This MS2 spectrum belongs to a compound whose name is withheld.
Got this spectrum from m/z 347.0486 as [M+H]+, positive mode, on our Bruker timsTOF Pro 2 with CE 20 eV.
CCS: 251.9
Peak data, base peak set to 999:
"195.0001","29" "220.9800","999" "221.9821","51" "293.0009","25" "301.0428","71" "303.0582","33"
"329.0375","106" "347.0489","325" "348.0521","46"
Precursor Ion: C11H15N4O5S2+
Fragments: 329.0375 C11H13N4O4S2+, 303.0582 C10H15N4O3S2+, 301.0428 C10H13N4O3S2+, 220.9800 C4H5N4O3S2+
Formula: C11H14N4O5S2
Groups: carboxylic acid, amide, sulfonamide
Smiles: C(=O)(Nc1nnc(NS(C)(=O)=O)s1)C1(C(=O)O)CC=CCC1
